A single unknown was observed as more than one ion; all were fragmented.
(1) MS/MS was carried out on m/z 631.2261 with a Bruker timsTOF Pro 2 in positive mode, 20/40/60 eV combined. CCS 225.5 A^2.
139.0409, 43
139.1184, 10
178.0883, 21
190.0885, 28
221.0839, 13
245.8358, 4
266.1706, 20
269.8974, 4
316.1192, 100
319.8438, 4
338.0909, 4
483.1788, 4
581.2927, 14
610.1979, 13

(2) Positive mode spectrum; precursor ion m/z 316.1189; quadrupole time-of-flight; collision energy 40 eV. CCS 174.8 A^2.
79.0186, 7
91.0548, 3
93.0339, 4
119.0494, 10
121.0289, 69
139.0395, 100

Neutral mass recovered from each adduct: 315.1094 from 631.2261 as [2M+H]+, 315.1116 from 316.1189 as [M+H]+.
{"formula": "C17H17NO5", "fragments": "from the [2M+H]+ precursor, 316.1192 C17H18NO5+; 221.0839 C15H11NO+; 139.0409 C7H7O3+", "smiles": "Cc1oc(CN(C)C(=O)C2COc3ccccc32)cc1C(=O)O"}
